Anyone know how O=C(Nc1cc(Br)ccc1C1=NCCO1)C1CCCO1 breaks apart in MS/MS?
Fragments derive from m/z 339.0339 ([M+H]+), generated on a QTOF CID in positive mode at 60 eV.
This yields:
#m/e	Int.
71.0499	14
90.0347	4
91.0420	3
118.0533	38
142.9504	4
169.9607	15
196.9713	100
197.9562	8
240.9968	4
Collision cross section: 168.0
